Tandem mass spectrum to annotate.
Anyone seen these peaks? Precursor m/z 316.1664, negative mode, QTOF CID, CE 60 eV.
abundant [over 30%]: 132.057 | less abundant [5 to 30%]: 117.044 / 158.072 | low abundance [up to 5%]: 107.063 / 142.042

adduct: [M-H]-
neutral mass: 317.1739
precursor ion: C17H22N3O3-
fragments: 158.072 C9H8N3-, 132.057 C7H6N3-, 117.044 C7H5N2-
formula: C17H23N3O3
rdbe: 8
groups: amide, alcohol, methoxy, benzene ring, imidazole
smiles: COCCn1c(NC(=O)C2CCC(O)CC2)nc2ccccc21
name: 4-hydroxy-N-[1-(2-methoxyethyl)-1H-1,3-benzodiazol-2-yl]cyclohexane-1-carboxamide
